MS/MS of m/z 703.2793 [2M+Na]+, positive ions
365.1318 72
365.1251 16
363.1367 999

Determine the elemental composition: C16H24N2O4S. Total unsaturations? 6. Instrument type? Bruker timsTOF Pro 2. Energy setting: 20 eV. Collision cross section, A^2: 247.3.
